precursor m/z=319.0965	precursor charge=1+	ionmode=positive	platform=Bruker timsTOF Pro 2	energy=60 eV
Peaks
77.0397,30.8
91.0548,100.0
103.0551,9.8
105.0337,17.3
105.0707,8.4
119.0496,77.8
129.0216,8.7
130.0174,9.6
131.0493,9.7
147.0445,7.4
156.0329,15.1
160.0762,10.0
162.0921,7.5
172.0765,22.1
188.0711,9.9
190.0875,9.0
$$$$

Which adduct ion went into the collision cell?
[M+H]+
What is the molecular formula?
C15H15ClN4O2
Inferred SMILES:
O=C1COc2ccccc2CN1CCNc1ncc(Cl)cn1
